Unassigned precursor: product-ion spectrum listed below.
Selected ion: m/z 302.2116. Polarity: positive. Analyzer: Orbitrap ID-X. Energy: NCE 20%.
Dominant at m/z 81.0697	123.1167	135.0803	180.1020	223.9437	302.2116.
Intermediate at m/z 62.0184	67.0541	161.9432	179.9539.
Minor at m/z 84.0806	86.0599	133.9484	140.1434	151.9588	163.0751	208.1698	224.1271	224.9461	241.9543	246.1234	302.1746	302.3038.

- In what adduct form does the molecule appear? [M+H]+
- Neutral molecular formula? C19H27NO2
- Molecular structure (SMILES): c1ccccc1OC(CC)C(=O)NC(C)C1CC2CCC1C2
- Which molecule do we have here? N-(1-bicyclo[2.2.1]hept-2-ylethyl)-2-phenoxybutanamide
